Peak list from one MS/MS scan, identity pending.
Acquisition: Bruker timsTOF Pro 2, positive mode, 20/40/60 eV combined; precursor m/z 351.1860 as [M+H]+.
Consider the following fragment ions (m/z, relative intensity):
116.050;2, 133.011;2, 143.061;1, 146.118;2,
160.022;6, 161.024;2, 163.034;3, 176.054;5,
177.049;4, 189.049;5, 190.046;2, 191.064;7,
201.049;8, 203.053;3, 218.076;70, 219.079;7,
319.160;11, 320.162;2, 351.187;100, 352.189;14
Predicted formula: C17H26N4O2S. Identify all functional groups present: methoxy, tertiary amine, aniline nitrogen, thiophene, pyrimidine. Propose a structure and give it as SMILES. COCCN(CCOC)Cc1nc(N)c2c3c(sc2n1)CCCC3.
